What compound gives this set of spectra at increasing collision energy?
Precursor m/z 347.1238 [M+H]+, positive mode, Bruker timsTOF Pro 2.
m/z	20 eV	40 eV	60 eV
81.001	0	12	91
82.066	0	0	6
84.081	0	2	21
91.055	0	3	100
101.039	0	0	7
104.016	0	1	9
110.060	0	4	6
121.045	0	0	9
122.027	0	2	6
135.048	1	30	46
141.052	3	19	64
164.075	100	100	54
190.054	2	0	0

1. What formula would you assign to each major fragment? 164.075 C6H14NO2S+, 141.052 C8H7F2+, 135.048 C5H11O2S+, 84.081 C5H10N+, 81.001 CH5O2S+
2. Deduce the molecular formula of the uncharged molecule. C15H20F2N2O3S
3. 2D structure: O=C(NCc1ccc(C(F)F)cc1)N1CCS(=O)(=O)CC(C)C1
4. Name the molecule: N-{[4-(difluoromethyl)phenyl]methyl}-6-methyl-1,1-dioxo-1lambda6,4-thiazepane-4-carboxamide
